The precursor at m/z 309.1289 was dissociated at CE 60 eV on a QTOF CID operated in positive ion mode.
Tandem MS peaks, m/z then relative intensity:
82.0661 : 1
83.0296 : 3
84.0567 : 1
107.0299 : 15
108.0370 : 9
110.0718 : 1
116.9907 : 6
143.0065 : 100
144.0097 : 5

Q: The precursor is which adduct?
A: [M+H]+
Q: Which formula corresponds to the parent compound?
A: C15H18ClFN4
Q: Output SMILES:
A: C(c1ccc(Cl)cc1F)N1CCC(c2nncn2C)CC1
